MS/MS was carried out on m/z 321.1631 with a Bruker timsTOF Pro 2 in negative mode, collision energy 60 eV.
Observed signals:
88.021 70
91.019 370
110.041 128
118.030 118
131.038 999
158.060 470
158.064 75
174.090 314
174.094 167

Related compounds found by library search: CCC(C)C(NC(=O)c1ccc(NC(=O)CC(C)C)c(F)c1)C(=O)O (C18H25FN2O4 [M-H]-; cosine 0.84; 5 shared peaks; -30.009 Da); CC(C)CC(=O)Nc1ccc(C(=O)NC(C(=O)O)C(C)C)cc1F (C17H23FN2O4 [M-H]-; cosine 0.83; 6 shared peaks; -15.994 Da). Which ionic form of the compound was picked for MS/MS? [M-H]-. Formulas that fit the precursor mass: C10H23FN8OS (+1.3 ppm), C17H23FN2O3 (+3.4 ppm), C14H27FN2O3S (-7.0 ppm), C12H23F5N2O2 (+7.5 ppm), C12H21F3N6O (-7.8 ppm); 31 CHNOPSFCl formulas within 10 ppm. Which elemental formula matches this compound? C17H23FN2O3. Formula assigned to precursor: C17H22FN2O3-. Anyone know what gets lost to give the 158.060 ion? C7H14FNO2. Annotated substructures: amide, benzene ring, aryl fluoride. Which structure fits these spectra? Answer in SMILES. CC(C)CC(=O)Nc1ccc(C(=O)NC2CCCOC2)cc1F.
